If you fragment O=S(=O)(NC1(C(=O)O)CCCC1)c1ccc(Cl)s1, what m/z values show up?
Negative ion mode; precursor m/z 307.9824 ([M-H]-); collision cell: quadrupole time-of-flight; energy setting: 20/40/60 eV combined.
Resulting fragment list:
- big peaks [over 30%]: 80.9810 [C4HS-] / 116.9576 [C4H2ClS-] / 159.9531 [C4H2NO2S2-] / 180.9189 [C4H2ClO2S2-] / 195.9297 [C4H3ClNO2S2-] / 307.9831 [C10H11ClNO4S2-]
- mid-size peaks [5 to 30%]: 77.9659 [NO2S-]
